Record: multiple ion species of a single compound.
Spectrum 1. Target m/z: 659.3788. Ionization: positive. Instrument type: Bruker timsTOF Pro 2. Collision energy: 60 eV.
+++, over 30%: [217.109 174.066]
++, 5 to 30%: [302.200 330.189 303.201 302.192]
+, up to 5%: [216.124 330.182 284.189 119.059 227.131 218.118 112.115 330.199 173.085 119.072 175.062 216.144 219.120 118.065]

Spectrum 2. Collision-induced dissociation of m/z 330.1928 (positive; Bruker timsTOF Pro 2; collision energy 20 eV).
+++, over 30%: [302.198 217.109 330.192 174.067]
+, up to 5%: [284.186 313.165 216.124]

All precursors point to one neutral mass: 329.1858 from 659.3788 as [2M+H]+; 329.1855 from 330.1928 as [M+H]+.
Question: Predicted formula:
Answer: C17H23N5O2
Question: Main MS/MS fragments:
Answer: from the [2M+H]+ precursor, 302.200 C16H24N5O+, 217.109 C11H13N4O+, 216.124 C11H14N5+, 174.066 C9H8N3O+
Question: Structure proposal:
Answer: CC(C)CC1C(=O)NCCN1C(=O)c1cc(-c2ccn(C)c2)[nH]n1
